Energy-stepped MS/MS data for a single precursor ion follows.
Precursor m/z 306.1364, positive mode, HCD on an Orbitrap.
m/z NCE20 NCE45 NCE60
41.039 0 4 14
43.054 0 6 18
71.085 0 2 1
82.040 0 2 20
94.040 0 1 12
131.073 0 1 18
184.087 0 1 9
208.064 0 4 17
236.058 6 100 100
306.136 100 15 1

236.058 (C11H11ClN3O+) becomes the base peak at high energy, while 306.136 (C16H21ClN3O+) holds that role at low energy.
ADDUCT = [M+H]+
FORMULA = C16H20ClN3O
SMILES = C(C)(C)CCNc1nccn(-c2cccc(Cl)c2C)c1=O
